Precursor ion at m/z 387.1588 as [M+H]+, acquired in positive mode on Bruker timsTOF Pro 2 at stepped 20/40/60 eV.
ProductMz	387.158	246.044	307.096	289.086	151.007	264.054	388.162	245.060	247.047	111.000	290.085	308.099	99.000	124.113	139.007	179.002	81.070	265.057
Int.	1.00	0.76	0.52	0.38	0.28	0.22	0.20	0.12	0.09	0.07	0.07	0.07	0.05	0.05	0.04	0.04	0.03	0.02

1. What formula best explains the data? C20H23ClN4O2
2. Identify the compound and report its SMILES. C1CCC2(C1)CN(C(=O)c1nc(C3CC3)n(-c3ccccc3Cl)n1)CCO2
